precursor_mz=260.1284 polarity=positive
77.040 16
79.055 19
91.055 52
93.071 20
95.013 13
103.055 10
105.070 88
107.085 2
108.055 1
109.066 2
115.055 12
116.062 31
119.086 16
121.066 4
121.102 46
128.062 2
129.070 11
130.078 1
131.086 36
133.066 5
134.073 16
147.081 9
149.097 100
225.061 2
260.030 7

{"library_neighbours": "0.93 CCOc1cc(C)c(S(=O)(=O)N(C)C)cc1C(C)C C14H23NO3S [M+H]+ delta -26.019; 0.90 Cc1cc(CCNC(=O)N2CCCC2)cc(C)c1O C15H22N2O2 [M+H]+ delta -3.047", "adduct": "[M+H]+", "formula": "C15H17NO3", "smiles": "Cc1cc(CCNC(=O)c2ccco2)cc(C)c1O", "instrument": "Bruker timsTOF Pro 2", "collision_energy": "40 eV", "ccs": "157.9"}
